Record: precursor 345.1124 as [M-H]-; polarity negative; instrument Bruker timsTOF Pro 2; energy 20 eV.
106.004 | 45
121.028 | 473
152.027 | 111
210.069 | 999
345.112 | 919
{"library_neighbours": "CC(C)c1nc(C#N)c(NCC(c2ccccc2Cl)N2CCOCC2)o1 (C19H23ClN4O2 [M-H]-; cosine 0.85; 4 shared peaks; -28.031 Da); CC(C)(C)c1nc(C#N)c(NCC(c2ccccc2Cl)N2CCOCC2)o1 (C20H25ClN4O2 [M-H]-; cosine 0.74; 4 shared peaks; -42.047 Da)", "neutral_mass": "346.1197", "formula": "C17H19ClN4O2", "fragments": "210.069 C11H13ClNO-, 152.027 C8H7ClN-, 106.004 C4N3O-", "smiles": "Cc1nc(C#N)c(NCC(c2ccccc2Cl)N2CCOCC2)o1"}
